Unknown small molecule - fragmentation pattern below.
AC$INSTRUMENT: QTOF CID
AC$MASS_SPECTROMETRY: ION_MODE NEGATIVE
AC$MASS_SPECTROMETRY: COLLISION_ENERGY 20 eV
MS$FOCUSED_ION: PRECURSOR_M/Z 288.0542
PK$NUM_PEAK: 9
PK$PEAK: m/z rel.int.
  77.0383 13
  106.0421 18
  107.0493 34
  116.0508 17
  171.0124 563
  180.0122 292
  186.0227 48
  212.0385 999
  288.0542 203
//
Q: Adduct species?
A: [M-H]-
Q: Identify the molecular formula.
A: C11H15NO6S
Q: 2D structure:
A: OC(=O)C(COC)NS(=O)(=O)c1ccccc1OC
Q: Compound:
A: 3-methoxy-2-(2-methoxybenzenesulfonamido)propanoic acid
